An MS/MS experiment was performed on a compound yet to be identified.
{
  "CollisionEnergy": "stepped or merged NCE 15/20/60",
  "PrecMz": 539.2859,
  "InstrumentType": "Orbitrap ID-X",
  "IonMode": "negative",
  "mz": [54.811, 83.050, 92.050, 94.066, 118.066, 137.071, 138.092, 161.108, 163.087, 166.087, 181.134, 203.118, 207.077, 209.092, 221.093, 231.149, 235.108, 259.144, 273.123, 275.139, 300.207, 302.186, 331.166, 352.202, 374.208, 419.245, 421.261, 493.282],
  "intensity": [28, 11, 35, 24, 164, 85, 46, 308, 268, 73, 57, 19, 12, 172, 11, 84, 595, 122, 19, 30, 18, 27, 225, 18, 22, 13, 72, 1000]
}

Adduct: [M+HCOO]-
Formula: C28H38N4O4
Rdbe: 12
Smiles: CCOC(=O)c1c(C)[nH]c(C(=O)N2CCC(C(C)C(=O)N3CCN(c4ccccc4)CC3)CC2)c1C
